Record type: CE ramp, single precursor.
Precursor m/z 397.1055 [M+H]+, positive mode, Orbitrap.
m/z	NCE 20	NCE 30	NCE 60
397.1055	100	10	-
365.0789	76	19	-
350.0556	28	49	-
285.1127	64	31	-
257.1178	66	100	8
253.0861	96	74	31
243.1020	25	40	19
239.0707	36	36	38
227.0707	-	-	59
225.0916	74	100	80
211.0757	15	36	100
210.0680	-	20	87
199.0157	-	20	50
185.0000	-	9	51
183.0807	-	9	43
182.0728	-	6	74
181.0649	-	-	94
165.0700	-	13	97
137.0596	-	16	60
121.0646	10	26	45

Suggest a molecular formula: C18H21O8P
What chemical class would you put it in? Stilbenes
Give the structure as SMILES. COc1ccc(C=Cc2cc(OC)c(OC)c(OC)c2)cc1OP(=O)(O)O
Give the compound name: Fosbretabulin
